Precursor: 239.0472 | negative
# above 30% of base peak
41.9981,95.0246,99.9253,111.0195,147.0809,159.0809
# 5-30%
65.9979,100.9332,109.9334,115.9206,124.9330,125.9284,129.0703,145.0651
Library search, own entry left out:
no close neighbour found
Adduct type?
[M-H]-
Uncharged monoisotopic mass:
240.0553
Formula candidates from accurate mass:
C8H11F3N2OS (+0.2 ppm), C11H13O4P (-2.8 ppm), C12H13ClO3 (-3.5 ppm); 9 CHNOPSFCl formulas within 5 ppm
Which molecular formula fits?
C12H13ClO3
Label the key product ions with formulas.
159.0809 C11H11O-; 147.0809 C10H11O-; 129.0703 C10H9-
Moieties:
carboxylic acid, benzene ring, aryl chloride
Translate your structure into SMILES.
O=C(O)C1(c2ccc(Cl)cc2)CCOCC1
Which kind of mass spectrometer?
Orbitrap ID-X
Which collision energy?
60% (normalized)
